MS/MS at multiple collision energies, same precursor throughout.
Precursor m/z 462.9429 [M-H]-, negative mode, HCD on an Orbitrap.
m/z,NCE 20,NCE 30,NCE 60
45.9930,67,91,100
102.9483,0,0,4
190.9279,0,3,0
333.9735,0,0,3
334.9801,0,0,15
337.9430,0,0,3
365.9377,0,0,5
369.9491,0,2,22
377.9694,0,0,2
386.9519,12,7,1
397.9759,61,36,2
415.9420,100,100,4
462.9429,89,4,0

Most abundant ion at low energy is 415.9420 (C13H2Cl2F6N3O2-); at high energy it is 45.9930 (NO2-).
Main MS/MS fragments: 415.9420 C13H2Cl2F6N3O2-, 397.9759 C13H3ClF6N3O3-, 386.9519 C13H3Cl2F6N2O-, 45.9930 NO2-. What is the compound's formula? C13H4Cl2F6N4O4. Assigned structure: O=[N+]([O-])c1cc(C(F)(F)F)c(Cl)c([N+](=O)[O-])c1Nc1ncc(C(F)(F)F)cc1Cl. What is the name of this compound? Fluazinam.
